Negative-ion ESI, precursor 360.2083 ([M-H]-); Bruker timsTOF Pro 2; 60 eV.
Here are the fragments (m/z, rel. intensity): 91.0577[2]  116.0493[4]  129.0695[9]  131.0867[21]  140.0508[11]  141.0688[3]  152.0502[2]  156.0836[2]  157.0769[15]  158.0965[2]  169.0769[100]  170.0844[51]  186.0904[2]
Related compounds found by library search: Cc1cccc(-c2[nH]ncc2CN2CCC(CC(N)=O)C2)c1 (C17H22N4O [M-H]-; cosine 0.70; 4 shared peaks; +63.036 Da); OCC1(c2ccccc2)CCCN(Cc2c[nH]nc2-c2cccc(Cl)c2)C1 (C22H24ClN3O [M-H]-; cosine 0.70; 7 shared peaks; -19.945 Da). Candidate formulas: C23H27N3O (+0.5 ppm), C13H25F2N9O (+1.6 ppm), C15H31N5O3S (+2.3 ppm), C12H30ClF2N7O (-3.5 ppm), C18H27F4N3 (+4.1 ppm); 28 CHNOPSFCl formulas within 10 ppm. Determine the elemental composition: C23H27N3O. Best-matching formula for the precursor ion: C23H26N3O-. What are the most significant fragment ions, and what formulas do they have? 170.0844 C11H10N2-, 169.0769 C11H9N2-, 157.0769 C10H9N2-, 140.0508 C10H6N-, 131.0867 C10H11-, 129.0695 C10H9-. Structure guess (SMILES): Cc1cccc(-c2[nH]ncc2CN2CCCC(CO)(c3ccccc3)C2)c1.
